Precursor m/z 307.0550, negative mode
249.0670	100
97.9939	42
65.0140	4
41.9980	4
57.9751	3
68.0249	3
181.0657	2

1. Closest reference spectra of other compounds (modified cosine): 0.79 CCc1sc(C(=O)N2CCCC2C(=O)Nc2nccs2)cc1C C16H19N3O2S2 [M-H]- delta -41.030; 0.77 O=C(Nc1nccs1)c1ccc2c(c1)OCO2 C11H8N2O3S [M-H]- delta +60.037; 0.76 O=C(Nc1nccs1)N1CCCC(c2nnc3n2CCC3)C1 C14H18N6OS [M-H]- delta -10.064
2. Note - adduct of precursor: [M-H]-
3. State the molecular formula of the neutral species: C17H12N2O2S
4. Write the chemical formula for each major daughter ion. 97.9939 C3H2N2S-; 41.9980 CNO-
5. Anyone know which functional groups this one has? amide, ketone, benzene ring, thiazole
6. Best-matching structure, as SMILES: O=C(Nc1nccs1)c1ccc(C(=O)c2ccccc2)cc1
7. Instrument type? Orbitrap ID-X
8. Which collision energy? NCE 60%
